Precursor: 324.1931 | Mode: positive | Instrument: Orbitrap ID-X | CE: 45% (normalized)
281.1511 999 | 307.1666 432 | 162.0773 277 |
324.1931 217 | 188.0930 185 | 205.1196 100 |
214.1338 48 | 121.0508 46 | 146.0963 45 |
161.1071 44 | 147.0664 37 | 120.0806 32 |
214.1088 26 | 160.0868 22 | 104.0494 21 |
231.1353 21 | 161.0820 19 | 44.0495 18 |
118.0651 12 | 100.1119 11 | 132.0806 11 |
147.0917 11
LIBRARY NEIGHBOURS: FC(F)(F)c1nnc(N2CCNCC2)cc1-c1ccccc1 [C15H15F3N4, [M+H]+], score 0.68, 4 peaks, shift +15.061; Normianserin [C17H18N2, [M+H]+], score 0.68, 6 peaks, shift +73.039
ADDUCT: [M+H]+
NEUTRAL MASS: 323.1858
CANDIDATE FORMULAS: C17H21N7 (-0.1 ppm), C14H30FN3S2 (-2.1 ppm), C16H25N3O4 (+4.1 ppm); 13 CHNOPSFCl formulas within 5 ppm
FORMULA: C17H21N7
SMILES: c1(N2CCN(c3ccccc3)CC2)ncnc2c1cnn2CCN
